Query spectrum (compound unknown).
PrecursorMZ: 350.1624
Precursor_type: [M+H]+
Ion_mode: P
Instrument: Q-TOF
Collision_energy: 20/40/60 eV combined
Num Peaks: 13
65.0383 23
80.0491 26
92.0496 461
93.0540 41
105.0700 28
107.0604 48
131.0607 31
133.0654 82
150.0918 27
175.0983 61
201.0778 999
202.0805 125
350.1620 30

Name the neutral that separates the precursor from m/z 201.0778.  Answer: C9H11NO. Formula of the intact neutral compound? C19H19N5O2. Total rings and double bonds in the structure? 13. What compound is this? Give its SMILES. O=C(Nc1ccnn1Cc1ccccn1)NC1c2ccccc2CC1O.
